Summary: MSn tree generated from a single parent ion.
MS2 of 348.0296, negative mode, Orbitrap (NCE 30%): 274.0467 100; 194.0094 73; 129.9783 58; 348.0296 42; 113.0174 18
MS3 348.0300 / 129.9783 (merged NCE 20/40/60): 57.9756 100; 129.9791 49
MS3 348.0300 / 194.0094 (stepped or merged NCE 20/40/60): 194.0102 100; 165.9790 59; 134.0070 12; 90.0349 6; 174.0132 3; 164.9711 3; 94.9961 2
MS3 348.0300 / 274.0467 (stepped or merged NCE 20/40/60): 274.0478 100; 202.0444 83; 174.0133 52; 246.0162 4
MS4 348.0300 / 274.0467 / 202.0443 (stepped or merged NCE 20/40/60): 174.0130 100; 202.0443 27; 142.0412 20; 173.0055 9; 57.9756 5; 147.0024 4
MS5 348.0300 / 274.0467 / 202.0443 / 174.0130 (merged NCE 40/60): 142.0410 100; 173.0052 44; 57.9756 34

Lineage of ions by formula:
C15H14N3OS3-, minus C11H10N2OS gives C4H4NS2-
C15H14N3OS3-, minus C6H6N2OS gives C9H8NS2-
Adduct: [M-H]-
Formula: C15H15N3OS3
Smiles: Cc1csc(SCC(=O)Nc2sc3c(c2C#N)CCCC3)n1
